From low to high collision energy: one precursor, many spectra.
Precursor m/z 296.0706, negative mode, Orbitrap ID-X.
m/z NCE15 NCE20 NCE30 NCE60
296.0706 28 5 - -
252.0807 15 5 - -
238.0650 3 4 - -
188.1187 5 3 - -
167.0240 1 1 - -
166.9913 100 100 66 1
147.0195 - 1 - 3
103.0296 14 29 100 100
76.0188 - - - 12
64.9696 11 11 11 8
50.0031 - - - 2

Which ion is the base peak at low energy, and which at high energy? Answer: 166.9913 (C6H3N2O2S-) and 103.0296 (C6H3N2-), respectively.
Q: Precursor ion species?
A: [M-H]-
Q: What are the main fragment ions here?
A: 252.0807 C11H14N3O2S-, 166.9913 C6H3N2O2S-, 103.0296 C6H3N2-, 76.0188 C5H2N-, 64.9696 HO2S-
Q: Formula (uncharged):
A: C12H15N3O4S
Q: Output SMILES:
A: CC(C)CN(CC(=O)O)S(=O)(=O)c1cncc(C#N)c1
